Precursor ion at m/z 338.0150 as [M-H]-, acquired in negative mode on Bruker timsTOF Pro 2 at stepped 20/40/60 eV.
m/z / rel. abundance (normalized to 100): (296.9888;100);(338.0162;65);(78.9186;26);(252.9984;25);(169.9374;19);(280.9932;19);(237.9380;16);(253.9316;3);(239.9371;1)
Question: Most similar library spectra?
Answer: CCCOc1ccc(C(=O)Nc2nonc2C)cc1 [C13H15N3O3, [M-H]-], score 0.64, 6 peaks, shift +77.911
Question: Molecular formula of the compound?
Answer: C13H14BrN3O3
Question: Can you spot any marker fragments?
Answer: 78.9186 = bromide
Question: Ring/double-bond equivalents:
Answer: 8
Question: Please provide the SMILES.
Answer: Cc1nonc1NC(=O)c1cc(Br)cc(OC(C)C)c1
